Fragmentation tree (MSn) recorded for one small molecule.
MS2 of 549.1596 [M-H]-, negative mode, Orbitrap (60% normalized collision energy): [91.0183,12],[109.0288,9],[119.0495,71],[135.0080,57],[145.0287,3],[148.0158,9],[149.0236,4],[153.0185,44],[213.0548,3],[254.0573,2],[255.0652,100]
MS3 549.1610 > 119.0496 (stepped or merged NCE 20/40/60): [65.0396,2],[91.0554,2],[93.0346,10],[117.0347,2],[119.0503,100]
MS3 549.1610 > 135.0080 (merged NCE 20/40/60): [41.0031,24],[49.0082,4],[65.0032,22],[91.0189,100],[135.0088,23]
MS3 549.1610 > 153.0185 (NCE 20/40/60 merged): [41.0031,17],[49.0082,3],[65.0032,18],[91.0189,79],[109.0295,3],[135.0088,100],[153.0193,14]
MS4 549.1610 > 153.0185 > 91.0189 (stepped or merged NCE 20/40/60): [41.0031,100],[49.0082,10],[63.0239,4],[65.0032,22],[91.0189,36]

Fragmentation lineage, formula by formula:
C26H29O13- -(C18H22O12)-> C8H7O-
C26H29O13- -(C19H26O10)-> C7H3O3-
C26H29O13- -(C19H24O9)-> C7H5O4- -(CH2O3)-> C6H3O-
Candidate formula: C26H30O13. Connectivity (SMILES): O=C(C=Cc1ccc(O)cc1)c1ccc(OC2OC(CO)C(O)C(O)C2OC2OCC(O)(CO)C2O)cc1O. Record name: Licraside.
